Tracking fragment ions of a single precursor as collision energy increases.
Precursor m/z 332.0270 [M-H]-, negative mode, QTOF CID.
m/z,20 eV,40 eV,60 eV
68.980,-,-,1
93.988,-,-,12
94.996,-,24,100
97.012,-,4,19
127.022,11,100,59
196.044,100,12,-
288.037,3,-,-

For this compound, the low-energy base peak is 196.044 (C9H10NO2S-) and the high-energy base peak is 94.996 (C5H3S-).
FRAGMENTS	196.044 C9H10NO2S-; 127.022 C6H7OS-; 97.012 C5H5S-; 94.996 C5H3S-; 93.988 C5H2S-
FORMULA	C12H15NO6S2
SMILES	COCc1csc(C(=O)N2CCS(=O)(=O)CC2C(=O)O)c1
